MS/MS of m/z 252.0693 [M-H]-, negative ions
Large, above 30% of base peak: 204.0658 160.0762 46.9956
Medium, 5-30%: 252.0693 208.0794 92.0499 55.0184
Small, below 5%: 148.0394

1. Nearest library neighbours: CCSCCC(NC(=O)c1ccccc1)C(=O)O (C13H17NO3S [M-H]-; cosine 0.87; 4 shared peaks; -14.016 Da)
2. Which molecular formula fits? C12H15NO3S
3. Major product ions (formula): 208.0794 C11H14NOS-; 204.0658 C11H10NO3-; 160.0762 C10H10NO-; 148.0394 C8H6NO2-; 92.0499 C6H6N-; 55.0184 C3H3O-; 46.9956 CH3S-
4. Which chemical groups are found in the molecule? carboxylic acid; amide; thioether; benzene ring
5. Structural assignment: C(=O)(O)c1ccc(NC(=O)C(C)CSC)cc1
6. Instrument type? Orbitrap ID-X
7. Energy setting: NCE 30
